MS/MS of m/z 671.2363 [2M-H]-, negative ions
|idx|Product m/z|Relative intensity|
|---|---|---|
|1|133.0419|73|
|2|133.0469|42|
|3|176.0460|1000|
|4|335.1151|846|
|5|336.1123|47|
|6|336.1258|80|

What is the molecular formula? C18H16N4O3. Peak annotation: 335.1151 C18H15N4O3-, 176.0460 C8H6N3O2-, 133.0419 C7H5N2O-. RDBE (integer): 13. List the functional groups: amide, lactam, benzene ring, imidazole. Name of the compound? 2-oxo-N-(5-oxo-1-phenylpyrrolidin-3-yl)-2,3-dihydro-1H-1,3-benzodiazole-5-carboxamide. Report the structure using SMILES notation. O=C(NC1CC(=O)N(c2ccccc2)C1)c1ccc2[nH]c(=O)[nH]c2c1. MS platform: Bruker timsTOF Pro 2. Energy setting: 60 eV. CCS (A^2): 264.4.
